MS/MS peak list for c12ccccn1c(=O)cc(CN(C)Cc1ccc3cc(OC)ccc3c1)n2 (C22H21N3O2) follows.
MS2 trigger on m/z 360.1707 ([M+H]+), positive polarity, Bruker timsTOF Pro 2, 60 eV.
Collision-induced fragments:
large, above 30% of base peak: 171.0810 [C12H11O+] / 128.0626 [C10H8+]. medium, 5-30%: 156.0578 [C9H6N3+]. small, below 5%: 141.0701 [C11H9+] / 127.0549 [C10H7+] / 115.0549 [C9H7+].
CCS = 185.8
